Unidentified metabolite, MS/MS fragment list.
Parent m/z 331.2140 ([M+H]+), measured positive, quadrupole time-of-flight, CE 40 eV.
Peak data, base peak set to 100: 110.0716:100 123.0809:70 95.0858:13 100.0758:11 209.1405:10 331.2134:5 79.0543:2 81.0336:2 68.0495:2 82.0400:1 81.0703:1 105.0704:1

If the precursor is [M+H]+, then M = 331.2140 - 1.0073 = 330.2067 Da.
19 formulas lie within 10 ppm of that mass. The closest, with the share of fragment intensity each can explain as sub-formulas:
C15H27FN4O3 0.0 ppm, 100%
C11H26N10S +1.4 ppm, 100%
C18H26N4O2 +3.5 ppm, 100%
C13H27ClN8 +6.1 ppm, 100%
C13H24F2N8 -7.5 ppm, 100%
Same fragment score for C18H26N4O2 and C11H26N10S; reported formula C18H26N4O2 (error +3.5 ppm, RDBE 8).
Formulas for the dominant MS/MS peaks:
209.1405 C10H17N4O+, loss of C8H10O
123.0809 C8H11O+, loss of C10H16N4O
110.0716 C5H8N3+, loss of C13H19NO2
100.0758 C5H10NO+, loss of C13H17N3O
95.0858 C7H11+, loss of C11H16N4O2
Compound: COC1CC(c2nnc3n2CCC3)N(C(=O)C=C2CCCCC2)C1; Formula: C18H26N4O2
